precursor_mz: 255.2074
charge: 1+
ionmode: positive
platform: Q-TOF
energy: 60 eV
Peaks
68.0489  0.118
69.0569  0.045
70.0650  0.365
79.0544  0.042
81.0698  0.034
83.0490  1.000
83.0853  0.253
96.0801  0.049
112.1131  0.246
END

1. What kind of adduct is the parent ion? [M+H]+
2. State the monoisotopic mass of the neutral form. 254.1994
3. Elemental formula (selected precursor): C14H27N2O2+
4. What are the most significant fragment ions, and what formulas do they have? 112.1131 C7H14N+, 83.0853 C6H11+, 83.0490 C5H7O+, 70.0650 C4H8N+, 68.0489 C4H6N+
5. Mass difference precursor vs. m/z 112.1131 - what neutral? C7H13NO2
6. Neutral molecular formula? C14H26N2O2
7. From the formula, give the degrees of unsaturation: 3
8. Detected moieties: amide; secondary amine; piperidine
9. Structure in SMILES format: N1CCC(NC(=O)CC2CCOCC2)C(C)(C)C1
